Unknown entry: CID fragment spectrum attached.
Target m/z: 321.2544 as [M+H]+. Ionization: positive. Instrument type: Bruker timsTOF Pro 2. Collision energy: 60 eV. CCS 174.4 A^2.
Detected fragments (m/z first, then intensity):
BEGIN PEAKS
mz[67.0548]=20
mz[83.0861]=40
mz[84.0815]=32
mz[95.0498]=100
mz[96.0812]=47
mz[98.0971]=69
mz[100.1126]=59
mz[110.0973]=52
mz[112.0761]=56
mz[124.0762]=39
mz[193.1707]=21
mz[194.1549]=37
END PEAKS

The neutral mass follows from [M+H]+ as 321.2544 - 1.0073 = 320.2471 Da.
For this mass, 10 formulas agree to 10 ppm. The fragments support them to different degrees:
C12H32N8S +0.2 ppm, 56%
C19H32N2O2 +2.3 ppm, 100%
C12H29FN8O +7.1 ppm, 66%
C14H30F2N6 -9.0 ppm, 56%
Assigned: C19H32N2O2; ppm error +2.3; rings + double bonds 5.
Annotated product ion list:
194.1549 C12H20NO+, loss of C7H13NO
193.1707 C12H21N2+, loss of C7H12O2
95.0498 C6H7O+, loss of C13H26N2O
83.0861 C6H11+, loss of C13H22N2O2
67.0548 C5H7+, loss of C14H26N2O2
Output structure C12CCCC1C(=O)NCCCCCCN2C(=O)C(C)CC(=C)C, formula C19H32N2O2.
